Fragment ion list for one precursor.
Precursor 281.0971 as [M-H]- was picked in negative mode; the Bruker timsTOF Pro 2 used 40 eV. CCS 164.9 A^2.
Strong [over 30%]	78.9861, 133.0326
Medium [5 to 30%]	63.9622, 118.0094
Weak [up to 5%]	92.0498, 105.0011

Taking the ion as [M-H]-, the neutral mass is 281.0971 + 1.0073 = 282.1044 Da.
The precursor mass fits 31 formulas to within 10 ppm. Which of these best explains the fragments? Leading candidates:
C13H18N2O3S +2.0 ppm, 100%
C11H23O4PS -3.9 ppm, 100%
C12H23ClO3S -4.5 ppm, 100%
C7H19N6O2PS +5.7 ppm, 100%
C10H22N2O3S2 -10.0 ppm, 99%
The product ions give C13H18N2O3S and C11H23O4PS the same support; formula: C13H18N2O3S (+2.0 ppm, RDBE 6).
Identify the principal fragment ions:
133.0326 C5H9O2S-, loss of C8H8N2O
118.0094 C4H6O2S-, loss of C9H11N2O
105.0011 C3H5O2S-, loss of C10H12N2O
78.9861 CH3O2S-, loss of C12H14N2O
63.9622 O2S-, loss of C13H17N2O
Annotated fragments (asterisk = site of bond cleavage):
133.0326 *C1(S(C)(=O)=O)CCC1
118.0094 *C1(S(*)(=O)=O)CCC1
78.9861 *S(C)(=O)=O
The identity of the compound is Cc1cnccc1CNC(=O)C1(S(C)(=O)=O)CCC1, formula C13H18N2O3S.
